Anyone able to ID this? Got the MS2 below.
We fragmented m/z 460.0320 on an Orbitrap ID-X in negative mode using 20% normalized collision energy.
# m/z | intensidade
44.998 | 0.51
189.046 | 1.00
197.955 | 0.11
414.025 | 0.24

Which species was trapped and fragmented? [M+HCOO]-
Identify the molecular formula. C19H15BrFN3O2
Does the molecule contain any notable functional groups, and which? amide; benzene ring; aryl fluoride; aryl bromide
Report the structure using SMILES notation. O=C(NCCn1nc(-c2ccc(F)cc2)ccc1=O)c1cccc(Br)c1
